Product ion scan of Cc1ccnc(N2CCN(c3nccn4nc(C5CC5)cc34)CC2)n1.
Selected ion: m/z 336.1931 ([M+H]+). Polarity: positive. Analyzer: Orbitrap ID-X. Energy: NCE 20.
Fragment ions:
136.0868 0.059 "C7H10N3+"
201.1134 0.131 "C11H13N4+"
227.1292 0.022 "C13H15N4+"
336.1928 1.000 "C18H22N7+"
